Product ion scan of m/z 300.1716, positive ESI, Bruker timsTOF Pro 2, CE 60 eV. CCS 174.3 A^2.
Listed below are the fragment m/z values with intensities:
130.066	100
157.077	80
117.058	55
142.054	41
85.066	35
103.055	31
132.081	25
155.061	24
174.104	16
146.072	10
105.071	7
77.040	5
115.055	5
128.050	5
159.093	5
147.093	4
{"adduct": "[M+H]+", "neutral_mass": "299.1634", "precursor_ion": "C17H22N3O2+", "fragments": "132.081 C9H10N+; 130.066 C9H8N+; 117.058 C8H7N+; 103.055 C8H7+; 85.066 C5H9O+", "formula": "C17H21N3O2", "rdbe": "9", "groups": "methoxy, pyridine", "smiles": "COC1(Cc2nc(-c3nccc4c3CCCC4)no2)CCC1"}
